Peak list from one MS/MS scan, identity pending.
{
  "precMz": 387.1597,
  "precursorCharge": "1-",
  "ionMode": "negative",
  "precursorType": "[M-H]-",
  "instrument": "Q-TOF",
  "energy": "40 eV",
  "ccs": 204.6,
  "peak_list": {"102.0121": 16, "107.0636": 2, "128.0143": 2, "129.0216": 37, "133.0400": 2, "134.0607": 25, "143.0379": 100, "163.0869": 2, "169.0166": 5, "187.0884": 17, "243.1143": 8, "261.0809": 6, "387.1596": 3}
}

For [M-H]- the neutral molecule weighs 387.1597 + 1.0073 = 388.1670.
Within 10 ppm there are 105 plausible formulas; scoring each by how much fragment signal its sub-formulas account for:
C15H22F2N6O4 -0.2 ppm, 100%
C13H25ClN10S -0.8 ppm, 100%
C20H25ClN4O2 +1.0 ppm, 100%
C19H25N4O3P +1.4 ppm, 100%
C15H26Cl2N8 +3.2 ppm, 100%
Fragment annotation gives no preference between C20H25ClN4O2 and C15H26Cl2N8; C20H25ClN4O2 is the formula (+1.0 ppm, RDBE 10).
Major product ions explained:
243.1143 C14H15N2O2-, loss of C6H9ClN2
187.0884 C11H11N2O-, loss of C9H13ClN2O
143.0379 C6H8ClN2-, loss of C14H16N2O2
134.0607 C8H8NO-, loss of C12H16ClN3O
129.0216 C5H6ClN2-, loss of C15H18N2O2
In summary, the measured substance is Cc1ccc(C(=O)N2CCC(NC(=O)Cn3nc(C)c(Cl)c3C)CC2)cc1, of composition C20H25ClN4O2.
